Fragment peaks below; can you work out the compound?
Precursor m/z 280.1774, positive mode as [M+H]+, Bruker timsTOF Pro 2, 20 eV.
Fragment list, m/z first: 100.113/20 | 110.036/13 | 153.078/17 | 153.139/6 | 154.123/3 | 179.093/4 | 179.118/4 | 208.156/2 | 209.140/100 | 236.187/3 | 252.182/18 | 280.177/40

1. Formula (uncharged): C13H21N5O2
2. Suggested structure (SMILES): CC1C(=O)N(CC(C)C)CCN1C(=O)c1cnn(C)n1
